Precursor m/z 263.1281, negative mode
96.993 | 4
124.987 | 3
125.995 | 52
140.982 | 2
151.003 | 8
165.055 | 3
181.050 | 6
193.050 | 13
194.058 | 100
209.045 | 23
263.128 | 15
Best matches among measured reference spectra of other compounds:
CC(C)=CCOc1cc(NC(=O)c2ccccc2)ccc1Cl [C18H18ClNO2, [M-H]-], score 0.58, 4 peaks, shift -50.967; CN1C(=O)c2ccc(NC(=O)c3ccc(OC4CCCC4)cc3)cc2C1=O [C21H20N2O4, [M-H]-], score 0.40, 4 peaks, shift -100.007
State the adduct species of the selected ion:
[M-H]-
Which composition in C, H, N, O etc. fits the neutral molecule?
C15H20O4
What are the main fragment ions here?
194.058 C10H10O4-; 193.050 C10H9O4-; 181.050 C9H9O4-; 151.003 C7H3O4-; 125.995 C5H2O4-; 124.987 C5HO4-; 96.993 C4HO3-
Superclass/class:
Vinylogous acids
Origin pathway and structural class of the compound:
Terpenoids > Meroterpenoids > Polyprenylated cyclic polyketides (Hop meroterpenoids)
Structure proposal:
CC(C)=CCC1(CC=C(C)C)C(=O)C(O)=C(O)C1=O
Which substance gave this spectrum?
hulupinic acid
source_family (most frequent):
Cannabaceae
Which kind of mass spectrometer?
Orbitrap ID-X
Energy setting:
NCE 30
